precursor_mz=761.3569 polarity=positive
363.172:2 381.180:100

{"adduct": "[2M+H]+", "neutral_mass": "380.1736", "formula": "C22H24N2O4", "groups": "carboxylic acid, amide, benzene ring, piperidine", "smiles": "O=C(CCc1ccc(C(=O)O)cc1)NC1CCN(C(=O)c2ccccc2)CC1", "name": "4-{2-[(1-benzoylpiperidin-4-yl)carbamoyl]ethyl}benzoic acid", "instrument": "Bruker timsTOF Pro 2", "collision_energy": "20 eV", "ccs": "265.0"}
